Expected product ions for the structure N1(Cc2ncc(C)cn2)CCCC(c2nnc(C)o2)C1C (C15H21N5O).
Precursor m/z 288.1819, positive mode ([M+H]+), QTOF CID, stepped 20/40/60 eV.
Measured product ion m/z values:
Tall (> 30 %): [139.088 288.182]
Medium (5–30 %): [108.069 164.119 165.104]
Short (≤ 5 %): [107.061 123.093 232.146]
